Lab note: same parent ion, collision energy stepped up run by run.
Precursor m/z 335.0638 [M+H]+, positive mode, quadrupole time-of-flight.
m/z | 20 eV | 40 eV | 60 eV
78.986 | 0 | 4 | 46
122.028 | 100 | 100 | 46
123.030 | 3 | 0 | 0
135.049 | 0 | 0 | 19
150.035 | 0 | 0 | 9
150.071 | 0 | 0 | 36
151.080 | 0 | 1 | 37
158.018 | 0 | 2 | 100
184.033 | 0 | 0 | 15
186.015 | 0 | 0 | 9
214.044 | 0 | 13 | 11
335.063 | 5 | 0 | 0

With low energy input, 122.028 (C3H8NO2S+) is the prominent product ion; with high energy input, 158.018 (C7H6ClFN+) is.
Identify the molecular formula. C13H16ClFN2O3S. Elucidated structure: CN(CC(=O)N1CCCc2ccc(F)c(Cl)c21)S(C)(=O)=O.
